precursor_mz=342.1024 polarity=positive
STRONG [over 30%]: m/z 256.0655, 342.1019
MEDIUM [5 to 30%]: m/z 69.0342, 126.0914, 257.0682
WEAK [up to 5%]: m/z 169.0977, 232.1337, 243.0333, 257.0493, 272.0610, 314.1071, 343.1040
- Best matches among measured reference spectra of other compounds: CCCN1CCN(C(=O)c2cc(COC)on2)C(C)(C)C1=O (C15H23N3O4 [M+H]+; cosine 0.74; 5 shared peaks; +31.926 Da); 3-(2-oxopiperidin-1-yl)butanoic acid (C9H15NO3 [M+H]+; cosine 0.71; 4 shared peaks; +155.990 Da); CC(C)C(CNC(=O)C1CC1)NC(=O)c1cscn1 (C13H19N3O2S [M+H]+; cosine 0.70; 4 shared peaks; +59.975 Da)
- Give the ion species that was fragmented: [M+H]+
- what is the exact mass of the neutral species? 341.0942
- What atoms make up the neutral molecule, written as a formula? C15H17ClFN3O3
- Identify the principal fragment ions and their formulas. 256.0655 C11H12ClFN3O+; 126.0914 C7H12NO+; 69.0342 C4H5O+
- Assigned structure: CN1CCN(C(=O)C(=O)Nc2ccc(Cl)c(F)c2)C(C)(C)C1=O
- Instrument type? Bruker timsTOF Pro 2
- Collision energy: 20 eV
- CCS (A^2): 184.1
